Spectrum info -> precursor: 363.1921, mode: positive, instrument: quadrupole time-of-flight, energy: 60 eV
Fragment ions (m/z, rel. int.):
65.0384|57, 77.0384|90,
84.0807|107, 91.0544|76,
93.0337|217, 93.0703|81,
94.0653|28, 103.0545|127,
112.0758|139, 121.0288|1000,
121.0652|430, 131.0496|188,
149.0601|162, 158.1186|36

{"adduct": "[M+H]+", "formula": "C19H26N2O5", "smiles": "CCOC(=O)C1CCN(C(=O)CNC(=O)c2ccccc2OCC)CC1"}
